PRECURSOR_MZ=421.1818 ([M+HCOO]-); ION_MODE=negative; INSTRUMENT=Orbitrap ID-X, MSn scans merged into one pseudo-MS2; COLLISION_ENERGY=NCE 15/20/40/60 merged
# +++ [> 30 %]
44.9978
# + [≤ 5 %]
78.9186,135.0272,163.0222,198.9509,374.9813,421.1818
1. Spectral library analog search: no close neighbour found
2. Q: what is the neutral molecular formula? C20H28N2O3S
3. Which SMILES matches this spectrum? C1(NC(=O)C2CCc3sc(C(=O)N4CCOCC4)cc3C2)CCCCC1
4. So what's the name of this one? N-CYCLOHEXYL-2-(MORPHOLINE-4-CARBONYL)-4,5,6,7-TETRAHYDRO-1-BENZOTHIOPHENE-5-CARBOXAMIDE
